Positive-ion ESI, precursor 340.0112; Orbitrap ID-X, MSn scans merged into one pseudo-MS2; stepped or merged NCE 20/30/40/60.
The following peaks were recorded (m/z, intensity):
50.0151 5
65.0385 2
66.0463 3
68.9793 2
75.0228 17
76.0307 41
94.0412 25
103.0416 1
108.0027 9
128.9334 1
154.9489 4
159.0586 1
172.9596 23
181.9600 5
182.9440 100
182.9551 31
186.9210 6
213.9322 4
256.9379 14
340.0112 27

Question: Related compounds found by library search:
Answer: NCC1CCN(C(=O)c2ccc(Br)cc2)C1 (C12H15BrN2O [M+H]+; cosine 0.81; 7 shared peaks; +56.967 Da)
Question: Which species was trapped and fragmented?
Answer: [M+H]+
Question: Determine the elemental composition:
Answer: C13H14BrN3OS
Question: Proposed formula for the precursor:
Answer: C13H15BrN3OS+
Question: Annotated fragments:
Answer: 182.9440 C7H4BrO+, 181.9600 C7H5BrN+, 154.9489 C6H4Br+, 76.0307 C6H4+, 75.0228 C6H3+
Question: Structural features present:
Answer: amide; benzene ring; aryl bromide
Question: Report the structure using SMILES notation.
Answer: CC(C)(C)c1nsc(NC(=O)c2ccccc2Br)n1
Question: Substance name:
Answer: 2-bromo-N-(3-tert-butyl-1,2,4-thiadiazol-5-yl)benzamide
